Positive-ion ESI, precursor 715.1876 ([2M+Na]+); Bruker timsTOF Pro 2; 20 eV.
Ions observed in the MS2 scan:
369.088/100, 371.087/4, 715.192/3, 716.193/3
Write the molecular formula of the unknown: C17H18N2O4S
Give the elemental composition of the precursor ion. C34H36N4NaO8S2+
